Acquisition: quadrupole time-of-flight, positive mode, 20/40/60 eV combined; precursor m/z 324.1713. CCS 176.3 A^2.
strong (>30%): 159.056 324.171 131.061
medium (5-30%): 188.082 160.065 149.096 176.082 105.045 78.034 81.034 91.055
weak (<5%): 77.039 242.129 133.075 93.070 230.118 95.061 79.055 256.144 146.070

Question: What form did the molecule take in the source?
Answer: [M+H]+
Question: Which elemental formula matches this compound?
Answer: C19H21N3O2
Question: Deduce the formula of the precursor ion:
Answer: C19H22N3O2+
Question: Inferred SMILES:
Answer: c1cccc2nc(CN3CCC(C)CC3c3ccco3)cc(=O)n12
